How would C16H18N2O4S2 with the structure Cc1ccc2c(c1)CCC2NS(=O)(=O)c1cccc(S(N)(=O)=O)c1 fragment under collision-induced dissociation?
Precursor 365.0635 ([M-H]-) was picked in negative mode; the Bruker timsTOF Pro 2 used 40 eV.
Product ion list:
mz = [63.9619, 79.9809, 91.0426, 107.0614, 108.0445, 144.0821, 155.0045, 156.0123, 170.0157, 171.0235, 202.9704, 219.9750, 234.9859, 365.0644];
intensity = [2, 14, 2, 15, 2, 12, 24, 25, 4, 51, 4, 10, 100, 4];
CCS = 184.1
